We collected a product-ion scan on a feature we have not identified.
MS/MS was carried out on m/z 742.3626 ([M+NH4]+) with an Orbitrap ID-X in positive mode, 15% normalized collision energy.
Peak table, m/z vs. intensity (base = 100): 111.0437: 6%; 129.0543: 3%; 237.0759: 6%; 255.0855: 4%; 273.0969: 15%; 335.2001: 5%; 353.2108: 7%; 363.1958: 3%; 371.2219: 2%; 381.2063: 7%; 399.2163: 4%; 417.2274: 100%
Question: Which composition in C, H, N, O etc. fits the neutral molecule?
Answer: C36H52O15
Question: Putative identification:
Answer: Hellebrin
Question: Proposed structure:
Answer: CC1OC(OC2CCC3(C=O)C4CCC5(C)C(c6ccc(=O)oc6)CCC5(O)C4CCC3(O)C2)C(O)C(O)C1OC1OC(CO)C(O)C(O)C1O
Question: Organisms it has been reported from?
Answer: Helleborus purpurascens, Helleborus odorus, Helleborus viridis, Helleborus cyclophyllus
